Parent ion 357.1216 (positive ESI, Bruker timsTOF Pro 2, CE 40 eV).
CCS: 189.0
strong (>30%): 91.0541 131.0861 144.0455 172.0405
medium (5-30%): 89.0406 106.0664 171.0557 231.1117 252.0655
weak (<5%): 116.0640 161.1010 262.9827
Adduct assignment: [M+Na]+
Top-ranked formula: C20H18N2O3
Formula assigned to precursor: C20H18N2NaO3+
Any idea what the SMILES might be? c1cccc(-c2nc(C(=O)OC(C)c3ccccn3)c(C3CC3)o2)c1
